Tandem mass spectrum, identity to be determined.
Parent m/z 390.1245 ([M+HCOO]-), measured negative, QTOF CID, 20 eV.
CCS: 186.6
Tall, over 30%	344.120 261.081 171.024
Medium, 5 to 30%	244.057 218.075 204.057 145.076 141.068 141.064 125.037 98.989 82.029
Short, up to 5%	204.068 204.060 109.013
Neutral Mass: 345.1259
Precursor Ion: C17H20N5O4S-
Fragments: 344.120 C16H18N5O2S-, 261.081 C12H13N4OS-, 218.075 C11H12N3S-, 141.068 C6H9N2O2-, 82.029 C4H4NO-
Neutral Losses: CH2O2 (formic acid from the adduct) to 344.120
Formula: C16H19N5O2S
Rdbe: 10
Groups: amide, lactam, thioether, benzene ring
Smiles: CCc1ccccc1-n1cnnc1SCC(=O)NC1CNC(=O)C1
